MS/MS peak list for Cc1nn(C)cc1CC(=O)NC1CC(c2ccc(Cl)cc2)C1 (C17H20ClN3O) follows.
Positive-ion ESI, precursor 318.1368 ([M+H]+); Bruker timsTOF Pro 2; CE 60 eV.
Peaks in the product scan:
68.050 (2, C4H6N+), 82.066 (3, C5H8N+), 89.039 (3, C7H5+), 109.077 (100, C6H9N2+), 115.055 (26, C9H7+), 125.016 (32, C7H6Cl+), 127.055 (10, C10H7+), 128.062 (27, C10H8+), 129.070 (39, C10H9+), 130.078 (21, C10H10+), 137.072 (5, C7H9N2O+)
